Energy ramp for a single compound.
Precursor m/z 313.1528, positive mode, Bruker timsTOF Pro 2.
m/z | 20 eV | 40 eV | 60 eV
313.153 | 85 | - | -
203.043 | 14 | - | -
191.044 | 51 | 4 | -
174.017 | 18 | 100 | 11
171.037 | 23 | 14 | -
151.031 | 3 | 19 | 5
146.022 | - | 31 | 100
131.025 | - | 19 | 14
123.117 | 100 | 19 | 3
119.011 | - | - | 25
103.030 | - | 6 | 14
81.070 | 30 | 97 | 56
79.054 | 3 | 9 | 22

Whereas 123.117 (C9H15+) is the most intense fragment under gentle conditions, 146.022 (C6H3F3N+) prevails under harsh ones.
- Identify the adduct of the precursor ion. [M+H-H2O]+
- Exercise: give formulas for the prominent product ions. 203.043 C8H6F3N2O+, 191.044 C7H6F3N2O+, 174.017 C7H3F3NO+, 171.037 C7H5F2N2O+, 151.031 C7H4FN2O+, 146.022 C6H3F3N+, 131.025 C7H3N2O+, 123.117 C9H15+
- Anyone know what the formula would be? C16H21F3N2O2
- Chemical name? N-(2-cyclohexyl-2-hydroxypropyl)-3-(trifluoromethyl)pyridine-4-carboxamide
- Which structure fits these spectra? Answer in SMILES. CC(O)(CNC(=O)c1ccncc1C(F)(F)F)C1CCCCC1
